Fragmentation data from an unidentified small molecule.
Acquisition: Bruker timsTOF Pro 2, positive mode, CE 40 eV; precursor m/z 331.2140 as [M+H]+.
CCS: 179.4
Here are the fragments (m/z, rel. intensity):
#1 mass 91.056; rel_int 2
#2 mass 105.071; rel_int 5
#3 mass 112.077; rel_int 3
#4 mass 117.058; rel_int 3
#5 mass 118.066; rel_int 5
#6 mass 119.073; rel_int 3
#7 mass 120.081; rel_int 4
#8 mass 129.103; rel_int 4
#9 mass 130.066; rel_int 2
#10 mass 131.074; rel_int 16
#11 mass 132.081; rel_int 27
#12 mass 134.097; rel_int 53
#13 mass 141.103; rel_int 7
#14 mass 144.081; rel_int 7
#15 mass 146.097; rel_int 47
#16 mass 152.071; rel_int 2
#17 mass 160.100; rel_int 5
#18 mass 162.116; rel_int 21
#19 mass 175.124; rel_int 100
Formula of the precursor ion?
C18H27N4O2+
Which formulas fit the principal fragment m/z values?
175.124 C11H15N2+; 162.116 C10H14N2+; 146.097 C10H12N+; 144.081 C10H10N+; 141.103 C7H13N2O+; 134.097 C9H12N+; 132.081 C9H10N+; 131.074 C9H9N+
Fragment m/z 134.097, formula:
C9H12N+
Molecular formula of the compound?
C18H26N4O2
Please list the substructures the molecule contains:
amide; tertiary amine; aniline nitrogen; benzene ring; piperidine
In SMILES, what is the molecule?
CN1CCN(CC(=O)N2CCCC(C(N)=O)C2)Cc2ccccc21
What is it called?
1-[2-(1-methyl-2,3,4,5-tetrahydro-1H-1,4-benzodiazepin-4-yl)acetyl]piperidine-3-carboxamide
